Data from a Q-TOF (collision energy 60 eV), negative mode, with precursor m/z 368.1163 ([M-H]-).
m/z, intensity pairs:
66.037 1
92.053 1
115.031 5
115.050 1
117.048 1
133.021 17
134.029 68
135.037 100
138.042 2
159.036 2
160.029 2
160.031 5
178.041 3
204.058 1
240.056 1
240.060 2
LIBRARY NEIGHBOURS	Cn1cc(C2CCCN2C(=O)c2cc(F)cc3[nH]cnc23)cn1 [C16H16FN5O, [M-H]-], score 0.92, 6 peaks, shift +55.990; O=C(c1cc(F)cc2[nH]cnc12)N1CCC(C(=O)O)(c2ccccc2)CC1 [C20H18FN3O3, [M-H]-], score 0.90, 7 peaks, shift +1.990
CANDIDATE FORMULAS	C18H16FN5O3 (-0.4 ppm), C12H17FN9O2P (+2.4 ppm), C14H25Cl2N3O4 (+3.7 ppm), C10H20F5N5O2S (-6.0 ppm), C18H21F2NO3S (+6.9 ppm); 92 CHNOPSFCl formulas within 10 ppm
FORMULA	C18H16FN5O3
PRECURSOR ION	C18H15FN5O3-
FRAGMENTS	135.037 C7H4FN2-, 134.029 C7H3FN2-, 133.021 C7H2FN2-
SMILES	CNC(=O)c1ncoc1C1C2CC1N(C(=O)c1cc(F)cc3[nH]cnc13)C2
